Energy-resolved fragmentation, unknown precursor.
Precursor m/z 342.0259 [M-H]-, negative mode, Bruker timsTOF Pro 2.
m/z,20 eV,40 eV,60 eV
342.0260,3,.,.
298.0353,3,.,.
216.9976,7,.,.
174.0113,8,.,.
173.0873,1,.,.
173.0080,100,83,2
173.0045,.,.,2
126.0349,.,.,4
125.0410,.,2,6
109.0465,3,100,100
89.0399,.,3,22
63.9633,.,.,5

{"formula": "C14H11F2NO5S", "smiles": "c1(O)cccc(F)c1NS(=O)(=O)c1cc(C)c(F)c(C(=O)O)c1"}
